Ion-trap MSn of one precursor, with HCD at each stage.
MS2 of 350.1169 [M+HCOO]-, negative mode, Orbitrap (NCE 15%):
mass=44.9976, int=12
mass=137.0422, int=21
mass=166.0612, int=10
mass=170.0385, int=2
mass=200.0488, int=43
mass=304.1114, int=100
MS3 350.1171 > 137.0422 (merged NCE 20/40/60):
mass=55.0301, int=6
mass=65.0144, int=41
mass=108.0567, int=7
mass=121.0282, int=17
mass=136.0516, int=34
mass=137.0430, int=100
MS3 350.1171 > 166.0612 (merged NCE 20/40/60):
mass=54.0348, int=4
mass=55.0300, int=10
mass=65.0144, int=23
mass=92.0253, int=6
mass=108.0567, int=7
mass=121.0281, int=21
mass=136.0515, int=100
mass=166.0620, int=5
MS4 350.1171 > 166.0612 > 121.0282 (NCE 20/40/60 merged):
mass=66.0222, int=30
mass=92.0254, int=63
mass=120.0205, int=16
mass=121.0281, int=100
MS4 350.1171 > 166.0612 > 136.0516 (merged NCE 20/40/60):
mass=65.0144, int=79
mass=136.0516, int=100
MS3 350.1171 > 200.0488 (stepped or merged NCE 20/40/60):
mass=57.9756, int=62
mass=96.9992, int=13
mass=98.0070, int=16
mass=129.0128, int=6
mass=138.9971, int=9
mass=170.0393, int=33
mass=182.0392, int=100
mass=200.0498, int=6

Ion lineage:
C16H20N3O4S- -(C8H11N3O4)-> C8H9S-
C16H20N3O4S- -(C9H12O2S)-> C7H8N3O2- -(C2H5O)-> C5H3N3O-
C16H20N3O4S- -(C9H12O2S)-> C7H8N3O2- -(CH2O)-> C6H6N3O-
C16H20N3O4S- -(C9H10O2)-> C7H10N3O2S-
So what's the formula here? C15H19N3O2S
Please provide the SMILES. CNC(=O)Cn1c(CO)cnc1SCc1ccccc1C
